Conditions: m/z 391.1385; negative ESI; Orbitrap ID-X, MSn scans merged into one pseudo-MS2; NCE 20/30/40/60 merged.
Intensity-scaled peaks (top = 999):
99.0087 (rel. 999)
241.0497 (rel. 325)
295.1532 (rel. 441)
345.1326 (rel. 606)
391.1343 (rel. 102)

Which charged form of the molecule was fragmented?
[M+HCOO]-
Exact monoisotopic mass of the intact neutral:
346.1416
Candidate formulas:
C14H23ClN4O4 (-1.4 ppm), C15H26F4S2 (-2.6 ppm), C14H26Cl2F2N2O (+3.7 ppm), C19H22O6 (-3.9 ppm); 35 CHNOPSFCl formulas within 5 ppm
MolecularFormula:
C19H22O6
Neutral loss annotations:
CH2O2 (formic acid from the adduct) to 345.1326
What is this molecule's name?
Isotaxiresinol
Please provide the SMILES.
COc1cc2c(cc1O)C(c1ccc(O)c(O)c1)C(CO)C(CO)C2
Genus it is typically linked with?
Taxus
